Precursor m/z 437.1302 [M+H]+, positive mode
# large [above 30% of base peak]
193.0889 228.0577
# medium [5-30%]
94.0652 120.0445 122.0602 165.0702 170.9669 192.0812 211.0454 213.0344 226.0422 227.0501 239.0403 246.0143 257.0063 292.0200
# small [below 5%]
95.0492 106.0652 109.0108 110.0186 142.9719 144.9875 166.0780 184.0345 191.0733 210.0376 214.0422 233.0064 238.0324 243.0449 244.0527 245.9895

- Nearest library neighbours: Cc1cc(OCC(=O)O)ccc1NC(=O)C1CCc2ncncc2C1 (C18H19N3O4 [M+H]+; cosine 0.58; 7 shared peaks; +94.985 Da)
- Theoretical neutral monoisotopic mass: 436.1224
- Possible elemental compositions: C12H18F6N8OS (+0.2 ppm), C29H21ClO2 (-0.2 ppm), C21H25ClN2O4S (+1.3 ppm), C13H21ClF4N6O4 (-4.5 ppm); 135 CHNOPSFCl formulas within 5 ppm
- Deduce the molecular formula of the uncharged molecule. C21H25ClN2O4S
- Assigned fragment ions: 292.0200 C14H11ClNO2S+, 246.0143 C13H9ClNS+, 239.0403 C11H12ClN2S+, 228.0577 C14H11ClN+, 226.0422 C14H9ClN+, 192.0812 C14H10N+, 170.9669 C7H4ClOS+, 165.0702 C13H9+
- Ring/double-bond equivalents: 10
- Compound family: Fatty acids and conjugates
- Structure, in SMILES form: CN1c2ccccc2C(NCCCCCCC(=O)O)c2ccc(Cl)cc2S1(=O)=O
- Name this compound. Tianeptine
- Instrument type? Orbitrap ID-X
- Energy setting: NCE 60
